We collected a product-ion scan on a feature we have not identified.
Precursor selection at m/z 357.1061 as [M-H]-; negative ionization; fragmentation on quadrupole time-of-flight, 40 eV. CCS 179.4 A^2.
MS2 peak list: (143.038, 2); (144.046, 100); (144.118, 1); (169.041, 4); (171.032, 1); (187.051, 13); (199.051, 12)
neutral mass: 358.1129
precursor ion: C19H15F2N2O3-
fragments: 199.051 C11H7N2O2-; 187.051 C10H7N2O2-; 169.041 C10H5N2O-; 144.046 C9H6NO-
formula: C19H16F2N2O3
rdbe: 12
groups: amide; benzene ring; pyridine
smiles: O=C(NCCc1ccccc1OC(F)F)c1c[nH]c(=O)c2ccccc12
name: N-{2-[2-(difluoromethoxy)phenyl]ethyl}-1-oxo-1,2-dihydroisoquinoline-4-carboxamide
